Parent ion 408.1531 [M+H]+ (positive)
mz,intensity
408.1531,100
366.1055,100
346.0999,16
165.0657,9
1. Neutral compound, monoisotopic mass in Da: 407.1457
2. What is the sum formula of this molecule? C20H20F3N3O3
3. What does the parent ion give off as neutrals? C3H6 (propene) to 366.1055
4. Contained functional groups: amide; lactam; benzene ring; pyridine; piperazine; trifluoromethyl
5. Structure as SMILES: CC(C)Oc1cncc(C(=O)N2CCNC(=O)C2c2ccc(C(F)(F)F)cc2)c1
6. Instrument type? Orbitrap ID-X
7. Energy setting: 20% (normalized)
